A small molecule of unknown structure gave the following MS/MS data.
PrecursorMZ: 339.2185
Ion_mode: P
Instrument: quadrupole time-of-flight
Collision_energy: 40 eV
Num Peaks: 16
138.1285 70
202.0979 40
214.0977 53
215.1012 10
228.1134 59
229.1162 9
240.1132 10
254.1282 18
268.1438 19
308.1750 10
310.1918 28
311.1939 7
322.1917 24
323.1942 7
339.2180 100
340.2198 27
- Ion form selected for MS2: [M+H]+
- Identify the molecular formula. C20H26N4O
- Identify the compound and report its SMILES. COc1ccc(-c2ccnc(N3CCCC(C4CCNC4)C3)n2)cc1
- Name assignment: 4-(4-methoxyphenyl)-2-[3-(pyrrolidin-3-yl)piperidin-1-yl]pyrimidine
